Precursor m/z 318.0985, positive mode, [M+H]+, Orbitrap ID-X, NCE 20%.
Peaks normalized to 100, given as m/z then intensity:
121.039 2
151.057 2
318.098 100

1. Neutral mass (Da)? 317.0913
2. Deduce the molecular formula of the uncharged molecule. C17H11N5O2
3. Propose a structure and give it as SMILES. o1nc(-c2ccncc2)nc1-c1nn(-c2ccccc2)ccc1=O
